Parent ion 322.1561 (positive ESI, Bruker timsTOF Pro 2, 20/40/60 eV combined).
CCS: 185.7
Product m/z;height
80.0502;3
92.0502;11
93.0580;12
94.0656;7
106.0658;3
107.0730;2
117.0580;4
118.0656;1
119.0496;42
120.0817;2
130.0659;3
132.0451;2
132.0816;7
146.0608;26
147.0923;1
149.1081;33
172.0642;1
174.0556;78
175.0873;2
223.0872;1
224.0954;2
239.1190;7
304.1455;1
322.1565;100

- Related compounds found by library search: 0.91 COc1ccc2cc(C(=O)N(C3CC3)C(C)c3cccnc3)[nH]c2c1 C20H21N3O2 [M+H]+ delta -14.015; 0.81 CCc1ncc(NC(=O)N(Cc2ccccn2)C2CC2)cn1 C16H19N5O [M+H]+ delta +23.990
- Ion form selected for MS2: [M+H]+
- So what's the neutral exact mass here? 321.1477
- Determine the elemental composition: C19H19N3O2
- Proposed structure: COc1ccc2cc(C(=O)N(Cc3cccnc3)C3CC3)[nH]c2c1
